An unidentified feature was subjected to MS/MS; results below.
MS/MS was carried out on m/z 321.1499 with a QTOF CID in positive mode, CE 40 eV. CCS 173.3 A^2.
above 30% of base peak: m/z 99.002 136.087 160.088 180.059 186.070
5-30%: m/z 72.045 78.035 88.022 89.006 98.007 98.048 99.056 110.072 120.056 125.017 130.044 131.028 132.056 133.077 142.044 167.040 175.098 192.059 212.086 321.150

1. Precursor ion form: [M+H]+
2. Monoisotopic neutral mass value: 320.1419
3. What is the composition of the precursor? C14H21N6OS+
4. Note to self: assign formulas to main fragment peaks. 212.086 C9H14N3OS+; 186.070 C7H12N3OS+; 180.059 C8H10N3S+; 160.088 C9H10N3+; 136.087 C7H10N3+; 125.017 C5H5N2S+; 110.072 C5H8N3+; 99.002 C3H3N2S+
5. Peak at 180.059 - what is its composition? C8H10N3S+
6. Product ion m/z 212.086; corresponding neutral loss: C5H7N3
7. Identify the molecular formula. C14H20N6OS
8. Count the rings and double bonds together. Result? 8
9. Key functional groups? methoxy; pyrrolidine
10. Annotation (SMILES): CCc1nsc(N2CC(OC)CC2c2nc(C3CC3)n[nH]2)n1
